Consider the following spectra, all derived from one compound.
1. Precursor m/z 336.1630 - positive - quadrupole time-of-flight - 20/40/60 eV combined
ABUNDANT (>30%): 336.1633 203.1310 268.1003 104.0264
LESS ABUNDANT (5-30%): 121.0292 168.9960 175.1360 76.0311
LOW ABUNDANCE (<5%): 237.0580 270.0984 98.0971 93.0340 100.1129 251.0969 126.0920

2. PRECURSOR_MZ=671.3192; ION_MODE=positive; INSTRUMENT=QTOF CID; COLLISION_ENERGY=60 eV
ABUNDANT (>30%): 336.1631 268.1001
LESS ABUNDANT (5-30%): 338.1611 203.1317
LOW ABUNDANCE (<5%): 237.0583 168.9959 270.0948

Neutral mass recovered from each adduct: 335.1557 from 336.1630 as [M+H]+, 335.1560 from 671.3192 as [2M+H]+.
1. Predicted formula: C18H25NO3S
2. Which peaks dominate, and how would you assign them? from the [2M+H]+ precursor, 336.1631 C18H26NO3S+; 268.1001 C13H18NO3S+; 237.0583 C12H13O3S+; 203.1317 C13H17NO+
3. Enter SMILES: c1cc(S(=O)(=O)C2CCCC2)ccc1C(=O)N1CCC(C)CC1
